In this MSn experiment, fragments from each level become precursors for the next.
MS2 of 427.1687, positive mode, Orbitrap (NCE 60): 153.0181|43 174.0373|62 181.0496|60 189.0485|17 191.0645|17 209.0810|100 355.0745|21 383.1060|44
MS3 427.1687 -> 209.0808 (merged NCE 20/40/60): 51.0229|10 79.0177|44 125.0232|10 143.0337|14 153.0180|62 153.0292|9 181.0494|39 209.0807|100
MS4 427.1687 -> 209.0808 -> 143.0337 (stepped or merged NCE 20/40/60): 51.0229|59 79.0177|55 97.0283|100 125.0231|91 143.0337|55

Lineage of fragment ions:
C23H27N2O4S+ -(C12H14N2S)-> C11H13O4+
adduct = [M+H]+
formula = C23H26N2O4S
smiles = CCOc1cc(C(=O)NCc2cncc(-c3ccsc3)c2)cc(OCC)c1OCC
